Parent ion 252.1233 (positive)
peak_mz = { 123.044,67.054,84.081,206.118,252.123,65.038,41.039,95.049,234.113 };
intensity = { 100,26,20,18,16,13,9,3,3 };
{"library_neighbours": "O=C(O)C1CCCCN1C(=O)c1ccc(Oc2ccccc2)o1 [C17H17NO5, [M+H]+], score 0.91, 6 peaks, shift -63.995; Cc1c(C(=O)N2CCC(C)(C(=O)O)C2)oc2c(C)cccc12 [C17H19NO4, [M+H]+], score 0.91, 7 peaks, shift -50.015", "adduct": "[M+H]+", "neutral_mass": "251.1158", "candidate_formulas": "C13H17NO4 (+1.1 ppm), C11H19F2NOS (+1.9 ppm), C10H18FNO5 (-3.5 ppm), C14H13N5 (-4.3 ppm); 5 CHNOPSFCl formulas within 5 ppm", "formula": "C13H17NO4", "fragments": "206.118 C12H16NO2+, 123.044 C7H7O2+, 84.081 C5H10N+, 67.054 C5H7+, 65.038 C5H5+", "neutral_losses": "CH2O2 (formic acid (or H2O + CO)) to 206.118", "diagnostic_ions": "84.081 = tetrahydropyridinium (piperidine type)", "smiles": "Cc1cc(C)c(C(=O)N2CCCCC2C(=O)O)o1", "instrument": "Orbitrap ID-X, MSn scans merged into one pseudo-MS2", "collision_energy": "merged NCE 15/20/40/60"}
